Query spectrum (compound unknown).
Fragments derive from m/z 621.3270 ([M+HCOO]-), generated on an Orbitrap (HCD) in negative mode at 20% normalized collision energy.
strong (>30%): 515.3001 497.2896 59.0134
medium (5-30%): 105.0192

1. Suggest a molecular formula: C32H48O9
2. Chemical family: Lipids and lipid-like molecules > Steroids and steroid derivatives > Steroid lactones
3. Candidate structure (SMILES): COC1CC(OC2CCC3(C)C(CCC4C3CCC3(C)C(C5=CC(=O)OC5)C(OC(C)=O)CC43O)C2)OC(C)C1O
4. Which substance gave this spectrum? Oleandrin
